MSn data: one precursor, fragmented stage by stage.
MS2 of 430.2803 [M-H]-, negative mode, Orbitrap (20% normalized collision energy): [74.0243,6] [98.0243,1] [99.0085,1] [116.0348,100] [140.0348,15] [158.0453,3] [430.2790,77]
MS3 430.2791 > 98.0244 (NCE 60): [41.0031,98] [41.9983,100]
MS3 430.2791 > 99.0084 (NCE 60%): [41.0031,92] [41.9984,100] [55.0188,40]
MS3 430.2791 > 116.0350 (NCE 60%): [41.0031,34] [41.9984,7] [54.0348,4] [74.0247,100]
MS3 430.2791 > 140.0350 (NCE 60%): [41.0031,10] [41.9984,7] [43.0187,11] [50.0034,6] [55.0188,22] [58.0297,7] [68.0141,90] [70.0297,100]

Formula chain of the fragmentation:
C22H40NO7- -(C18H36O5)-> C4H4NO2-
C22H40NO7- -(C18H37NO4)-> C4H3O3-
C22H40NO7- -(C18H34O4)-> C4H6NO3-
C22H40NO7- -(C16H34O4)-> C6H6NO3-
Formula	C22H41NO7
Class	Lipids and lipid-like molecules > Fatty Acyls > Fatty acids and conjugates
Smiles	CCCCCCC(O)CCCCCCC=CC(O)C(OC(C)=O)C(O)C(N)C(=O)O
Name	Fumifungin
